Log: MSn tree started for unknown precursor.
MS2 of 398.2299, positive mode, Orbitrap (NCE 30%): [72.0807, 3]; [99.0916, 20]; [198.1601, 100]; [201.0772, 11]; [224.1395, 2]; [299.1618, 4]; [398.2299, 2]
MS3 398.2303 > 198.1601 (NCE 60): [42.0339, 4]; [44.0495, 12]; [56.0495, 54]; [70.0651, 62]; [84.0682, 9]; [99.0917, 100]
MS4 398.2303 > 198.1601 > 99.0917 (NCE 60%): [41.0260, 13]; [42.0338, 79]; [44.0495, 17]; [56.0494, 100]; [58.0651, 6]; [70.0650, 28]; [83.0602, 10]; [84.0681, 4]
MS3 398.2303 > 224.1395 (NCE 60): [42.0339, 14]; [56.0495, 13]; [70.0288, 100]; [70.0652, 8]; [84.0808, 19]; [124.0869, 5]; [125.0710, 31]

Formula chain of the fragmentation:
C20H28N7O2+ -(C10H8N4O)-> C10H20N3O+ -(C5H9NO)-> C5H11N2+
C20H28N7O2+ -(C9H10N4)-> C11H18N3O2+
1. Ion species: [M+H]+
2. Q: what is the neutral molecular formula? C20H27N7O2
3. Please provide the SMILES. O=C(CN1CCN(C(=O)NCc2cccnc2-n2ccnc2)CC1)N1CCCC1
